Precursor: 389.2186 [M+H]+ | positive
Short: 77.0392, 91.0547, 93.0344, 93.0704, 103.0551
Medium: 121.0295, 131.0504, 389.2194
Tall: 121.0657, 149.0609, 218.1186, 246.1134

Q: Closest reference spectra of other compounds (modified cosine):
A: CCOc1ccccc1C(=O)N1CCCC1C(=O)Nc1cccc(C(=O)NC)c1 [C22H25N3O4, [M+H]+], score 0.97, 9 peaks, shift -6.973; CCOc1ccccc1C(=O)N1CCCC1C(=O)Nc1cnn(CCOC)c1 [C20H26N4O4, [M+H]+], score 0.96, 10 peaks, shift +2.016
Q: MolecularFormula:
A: C20H28N4O4
Q: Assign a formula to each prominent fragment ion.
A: 246.1134 C14H16NO3+, 218.1186 C13H16NO2+, 149.0609 C9H9O2+, 121.0657 C8H9O+, 121.0295 C7H5O2+
Q: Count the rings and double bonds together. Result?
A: 9
Q: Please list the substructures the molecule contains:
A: amide, tertiary amine, benzene ring, piperazine, pyrrolidine
Q: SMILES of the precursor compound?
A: CCOc1ccccc1C(=O)N1CCCC1C(=O)N1CCN(CC(N)=O)CC1
Q: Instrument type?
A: Bruker timsTOF Pro 2
Q: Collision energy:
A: stepped 20/40/60 eV
Q: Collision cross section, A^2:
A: 189.4
